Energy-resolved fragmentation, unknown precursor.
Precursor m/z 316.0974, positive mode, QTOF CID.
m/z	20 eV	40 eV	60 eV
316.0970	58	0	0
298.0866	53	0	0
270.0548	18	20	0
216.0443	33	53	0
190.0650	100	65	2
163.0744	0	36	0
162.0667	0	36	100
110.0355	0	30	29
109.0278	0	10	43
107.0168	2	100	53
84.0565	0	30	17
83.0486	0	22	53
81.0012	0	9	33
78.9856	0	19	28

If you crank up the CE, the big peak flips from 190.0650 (C6H12N3O2S+) to 162.0667 (C8H8N3O+).
Ion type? [M+H]+. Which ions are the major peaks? 298.0866 C12H16N3O4S+; 270.0548 C10H12N3O4S+; 216.0443 C7H10N3O3S+; 190.0650 C6H12N3O2S+; 162.0667 C8H8N3O+; 110.0355 C4H4N3O+; 109.0278 C6H5O2+; 107.0168 C3H7O2S+. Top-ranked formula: C12H17N3O5S. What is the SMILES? CS(=O)(=O)CCn1ccc(NC(=O)C2(C(=O)O)CCC2)n1. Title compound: 1-{[1-(2-methanesulfonylethyl)-1H-pyrazol-3-yl]carbamoyl}cyclobutane-1-carboxylic acid.
